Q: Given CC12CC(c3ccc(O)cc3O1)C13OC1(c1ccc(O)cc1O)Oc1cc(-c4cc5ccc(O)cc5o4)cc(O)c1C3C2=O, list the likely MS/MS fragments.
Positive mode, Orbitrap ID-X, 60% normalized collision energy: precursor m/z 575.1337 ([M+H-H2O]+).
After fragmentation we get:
81.0331,12 / 137.0229,100 / 161.0592,8 / 303.0657,4 / 409.1076,4 / 419.0914,6 / 422.0763,3 / 437.1021,15 / 439.0812,6 / 447.0874,3 / 450.0716,8
